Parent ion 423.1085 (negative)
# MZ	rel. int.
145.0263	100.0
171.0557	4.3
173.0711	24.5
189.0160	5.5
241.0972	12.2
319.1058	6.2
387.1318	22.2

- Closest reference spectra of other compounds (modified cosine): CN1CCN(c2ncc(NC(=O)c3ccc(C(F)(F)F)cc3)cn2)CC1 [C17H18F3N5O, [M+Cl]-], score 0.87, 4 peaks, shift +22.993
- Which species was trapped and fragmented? [M+Cl]-
- Molecular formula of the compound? C21H19F3N2O2
- Annotate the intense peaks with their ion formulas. 387.1318 C21H18F3N2O2-, 173.0711 C10H9N2O-, 171.0557 C10H7N2O-, 145.0263 C7H4F3-
- Best-matching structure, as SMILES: O=C(Nc1ccc2c(c1)N(C(=O)C1CC1)CCC2)c1ccc(C(F)(F)F)cc1
- MS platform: Orbitrap ID-X
- Which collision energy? 60% (normalized)
